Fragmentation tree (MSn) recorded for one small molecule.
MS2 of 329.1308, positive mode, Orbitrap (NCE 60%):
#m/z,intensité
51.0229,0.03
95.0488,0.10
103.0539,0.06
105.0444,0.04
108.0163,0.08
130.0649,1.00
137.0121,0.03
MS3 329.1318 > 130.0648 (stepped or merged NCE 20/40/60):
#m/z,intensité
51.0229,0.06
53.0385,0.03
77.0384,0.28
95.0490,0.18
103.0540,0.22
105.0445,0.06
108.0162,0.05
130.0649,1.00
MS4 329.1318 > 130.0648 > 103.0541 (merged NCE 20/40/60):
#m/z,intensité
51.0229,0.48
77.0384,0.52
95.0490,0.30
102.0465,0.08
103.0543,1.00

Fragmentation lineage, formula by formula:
C18H21N2O2S+ -(C9H13NO2S)-> C9H8N+ -(CHN)-> C8H7+
1. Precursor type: [M+H]+
2. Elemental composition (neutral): C18H20N2O2S
3. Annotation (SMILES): Cc1ccc(CNC(=O)CCSCc2c[nH]c3ccccc23)o1
4. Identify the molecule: 3-[(1H-indol-3-ylmethyl)sulfanyl]-N-[(5-methyl-2-furyl)methyl]propanamide
